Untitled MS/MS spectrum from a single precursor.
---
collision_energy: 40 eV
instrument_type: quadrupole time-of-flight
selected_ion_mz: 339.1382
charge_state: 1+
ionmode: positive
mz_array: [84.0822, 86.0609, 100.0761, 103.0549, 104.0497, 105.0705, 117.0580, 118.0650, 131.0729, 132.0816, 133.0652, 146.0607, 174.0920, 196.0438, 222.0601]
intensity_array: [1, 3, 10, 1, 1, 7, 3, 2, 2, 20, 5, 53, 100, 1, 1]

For [M+H]+ the neutral molecule weighs 339.1382 - 1.0073 = 338.1309.
Mass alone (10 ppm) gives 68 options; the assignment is C16H22N2O4S, error +2.6 ppm, RDBE 7.
Can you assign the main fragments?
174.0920 C11H12NO+, loss of C5H11NO3S
146.0607 C9H8NO+, loss of C7H15NO3S
132.0816 C9H10N+, loss of C7H13NO4S
117.0580 C8H7N+, loss of C8H16NO4S
105.0705 C8H9+, loss of C8H14N2O4S
100.0761 C5H10NO+, loss of C11H13NO3S
86.0609 C4H8NO+, loss of C12H15NO3S
Fragment-to-structure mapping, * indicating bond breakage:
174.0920 *c1ccc2c(c1)N(C(C)=O)CCC2
132.0816 *c1ccc2c(c1)N(*)CCC2
100.0761 *N1CCOCC1C
Best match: CC(=O)N1CCCc2ccc(S(=O)(=O)N3CCOCC3C)cc21 [C16H22N2O4S]
